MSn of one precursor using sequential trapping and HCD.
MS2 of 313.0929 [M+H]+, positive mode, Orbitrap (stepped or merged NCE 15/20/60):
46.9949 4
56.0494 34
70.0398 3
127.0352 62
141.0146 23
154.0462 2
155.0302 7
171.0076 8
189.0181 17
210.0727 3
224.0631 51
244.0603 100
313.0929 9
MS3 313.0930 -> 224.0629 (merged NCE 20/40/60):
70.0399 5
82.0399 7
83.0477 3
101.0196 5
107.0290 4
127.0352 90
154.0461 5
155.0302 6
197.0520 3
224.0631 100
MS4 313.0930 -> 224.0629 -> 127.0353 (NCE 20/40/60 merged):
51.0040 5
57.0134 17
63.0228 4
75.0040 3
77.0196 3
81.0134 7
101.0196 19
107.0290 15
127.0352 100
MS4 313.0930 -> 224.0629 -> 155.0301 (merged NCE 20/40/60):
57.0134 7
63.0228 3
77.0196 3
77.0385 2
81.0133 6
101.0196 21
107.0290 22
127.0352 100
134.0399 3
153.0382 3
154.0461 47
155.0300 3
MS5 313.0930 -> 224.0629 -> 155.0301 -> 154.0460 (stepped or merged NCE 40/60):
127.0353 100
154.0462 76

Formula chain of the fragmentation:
C13H15F2N4OS+ -(C3H7NS)-> C10H8F2N3O+ -(C3H3N3O)-> C7H5F2+
C13H15F2N4OS+ -(C3H7NS)-> C10H8F2N3O+ -(C2H3N3)-> C8H5F2O+
formula: C13H14F2N4OS
smiles: CC(C(N)=S)C(O)(Cn1cncn1)c1cc(F)ccc1F
